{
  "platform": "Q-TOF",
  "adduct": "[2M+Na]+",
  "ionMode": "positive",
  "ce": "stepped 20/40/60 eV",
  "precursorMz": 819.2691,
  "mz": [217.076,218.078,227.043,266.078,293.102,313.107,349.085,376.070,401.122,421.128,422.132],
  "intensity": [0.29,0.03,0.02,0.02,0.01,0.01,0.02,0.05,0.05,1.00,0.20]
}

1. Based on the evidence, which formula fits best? C20H19FN4O4
2. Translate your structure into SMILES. CN(C)C(=O)c1cc(NCc2noc(C3COc4ccccc4O3)n2)ccc1F
